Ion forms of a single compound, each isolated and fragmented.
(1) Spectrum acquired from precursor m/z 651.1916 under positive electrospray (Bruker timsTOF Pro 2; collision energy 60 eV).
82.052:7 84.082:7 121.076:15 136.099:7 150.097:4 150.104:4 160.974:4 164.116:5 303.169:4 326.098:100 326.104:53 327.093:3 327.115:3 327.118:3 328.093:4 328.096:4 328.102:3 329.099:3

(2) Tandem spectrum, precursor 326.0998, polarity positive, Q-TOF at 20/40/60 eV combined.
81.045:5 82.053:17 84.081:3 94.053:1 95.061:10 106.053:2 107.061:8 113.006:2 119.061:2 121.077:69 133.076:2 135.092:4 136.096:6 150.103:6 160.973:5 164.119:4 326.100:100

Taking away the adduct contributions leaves 325.0922 from 651.1916 as [2M+H]+, 325.0925 from 326.0998 as [M+H]+.
Formula	C14H19N3O2S2
Fragments	from the [2M+H]+ precursor, 326.098 C14H20N3O2S2+; 160.974 C5H5O2S2+; 121.076 C7H9N2+; 84.082 C5H10N+; 82.052 C4H6N2+
Smiles	CN(CC1CCc2nccn2C1)S(=O)(=O)c1ccc(C)s1
